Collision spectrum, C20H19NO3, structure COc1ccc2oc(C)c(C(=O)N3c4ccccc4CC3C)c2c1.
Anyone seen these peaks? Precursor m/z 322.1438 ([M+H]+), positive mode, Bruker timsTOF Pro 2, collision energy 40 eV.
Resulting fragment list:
# m/z	rel_int	Annotation
132.0812	5	C9H10N+
133.0652	3	C9H9O+
142.0654	4	C10H8N+
160.0758	3	C10H10NO+
161.0601	7	C10H9O2+
174.0315	9
189.0552	100	C11H9O3+
Ion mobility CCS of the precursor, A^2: 175.4
